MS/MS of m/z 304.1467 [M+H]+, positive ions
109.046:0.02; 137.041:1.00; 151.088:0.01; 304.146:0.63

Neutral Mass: 303.1383
Formula: C16H18FN3O2
Fragments: 137.041 C8H6FO+
Diagnostic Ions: 109.046 = fluorobenzyl
Smiles: c1(C)ccc(C(=O)N2CCCC(c3nc(C)no3)C2)cc1F
Name: 1-(3-fluoro-4-methylbenzoyl)-3-(3-methyl-1,2,4-oxadiazol-5-yl)piperidine
Instrument: Bruker timsTOF Pro 2
Collision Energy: 20 eV
